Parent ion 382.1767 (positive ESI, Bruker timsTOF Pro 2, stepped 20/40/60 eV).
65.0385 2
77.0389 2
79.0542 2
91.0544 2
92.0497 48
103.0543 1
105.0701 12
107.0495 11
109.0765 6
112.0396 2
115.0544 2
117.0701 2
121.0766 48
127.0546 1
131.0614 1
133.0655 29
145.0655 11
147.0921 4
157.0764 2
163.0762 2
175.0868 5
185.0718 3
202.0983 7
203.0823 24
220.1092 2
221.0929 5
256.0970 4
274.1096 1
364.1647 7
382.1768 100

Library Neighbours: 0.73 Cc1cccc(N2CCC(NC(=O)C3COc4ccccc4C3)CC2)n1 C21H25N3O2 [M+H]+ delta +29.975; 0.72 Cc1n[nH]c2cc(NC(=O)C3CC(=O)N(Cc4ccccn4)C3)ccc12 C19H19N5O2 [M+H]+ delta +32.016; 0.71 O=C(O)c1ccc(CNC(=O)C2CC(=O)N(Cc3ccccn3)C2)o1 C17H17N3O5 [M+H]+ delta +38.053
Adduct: [M+H]+
Formula: C21H23N3O4
Fragments: 133.0655 C9H9O+, 121.0766 C7H9N2+, 92.0497 C6H6N+
Smiles: O=C(NC1(CO)COc2ccccc2C1)C1CC(=O)N(Cc2ccccn2)C1
